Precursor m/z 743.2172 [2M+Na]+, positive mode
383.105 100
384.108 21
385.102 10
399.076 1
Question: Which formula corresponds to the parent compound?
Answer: C18H20N2O4S
Question: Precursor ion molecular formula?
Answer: C36H40N4NaO8S2+
Question: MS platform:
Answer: Bruker timsTOF Pro 2
Question: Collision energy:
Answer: 20 eV
Question: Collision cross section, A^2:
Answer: 253.7
